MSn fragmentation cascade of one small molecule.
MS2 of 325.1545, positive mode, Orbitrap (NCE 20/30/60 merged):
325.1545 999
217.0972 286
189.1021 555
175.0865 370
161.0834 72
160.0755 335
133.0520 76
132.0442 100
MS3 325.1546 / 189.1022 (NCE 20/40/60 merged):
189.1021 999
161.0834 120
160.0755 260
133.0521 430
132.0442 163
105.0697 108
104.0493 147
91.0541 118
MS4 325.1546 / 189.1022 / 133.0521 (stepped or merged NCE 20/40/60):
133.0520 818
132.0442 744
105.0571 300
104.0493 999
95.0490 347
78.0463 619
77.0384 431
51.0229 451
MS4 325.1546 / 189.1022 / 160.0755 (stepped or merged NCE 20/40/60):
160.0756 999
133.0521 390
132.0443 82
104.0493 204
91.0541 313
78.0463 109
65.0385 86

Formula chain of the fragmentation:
C19H21N2O3+, minus C8H8O2 gives C11H13N2O+, minus C3H6N gives C8H7NO+
C19H21N2O3+, minus C8H8O2 gives C11H13N2O+, minus CH3N gives C10H10NO+
1. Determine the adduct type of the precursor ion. [M+H]+
2. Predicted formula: C19H20N2O3
3. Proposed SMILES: Cc1ccc(OCC(=O)NN=C2CCOc3c(C)cccc32)cc1
